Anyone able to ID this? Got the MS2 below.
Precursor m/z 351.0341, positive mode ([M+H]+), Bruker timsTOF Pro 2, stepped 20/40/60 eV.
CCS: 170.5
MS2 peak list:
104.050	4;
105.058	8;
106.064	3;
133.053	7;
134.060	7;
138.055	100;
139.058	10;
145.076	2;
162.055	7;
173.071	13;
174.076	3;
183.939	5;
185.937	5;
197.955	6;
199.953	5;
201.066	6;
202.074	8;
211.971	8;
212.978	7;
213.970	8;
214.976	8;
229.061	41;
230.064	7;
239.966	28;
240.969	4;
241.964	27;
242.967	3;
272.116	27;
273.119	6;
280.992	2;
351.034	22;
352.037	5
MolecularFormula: C15H15BrN2O3. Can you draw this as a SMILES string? c12cccc(Br)c1OCCN2C(=O)c1cc(C(C)C)on1.
